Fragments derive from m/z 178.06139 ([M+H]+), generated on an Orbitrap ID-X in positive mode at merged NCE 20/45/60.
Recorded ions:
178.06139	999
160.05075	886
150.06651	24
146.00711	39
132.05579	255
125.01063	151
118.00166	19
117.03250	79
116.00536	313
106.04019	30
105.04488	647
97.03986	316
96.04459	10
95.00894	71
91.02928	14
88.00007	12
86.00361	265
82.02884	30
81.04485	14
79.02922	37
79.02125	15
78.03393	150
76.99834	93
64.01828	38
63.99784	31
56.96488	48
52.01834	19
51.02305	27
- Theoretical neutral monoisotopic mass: 177.0538
- Precursor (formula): C8H8N3O2+
- Assigned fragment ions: 160.05075 C8H6N3O+; 132.05579 C7H6N3+
- Identify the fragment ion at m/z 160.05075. C8H6N3O+
- NEUTRAL_LOSSES: H2O (water) to 160.05075; CH2O2 (formic acid (or H2O + CO)) to 132.05579
- What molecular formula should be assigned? C8H7N3O2
- Sum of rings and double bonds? 7
- What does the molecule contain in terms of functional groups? carboxylic acid; pyrazole; pyrimidine
- Structure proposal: C(=O)(O)c1c(C)nn2cccnc12
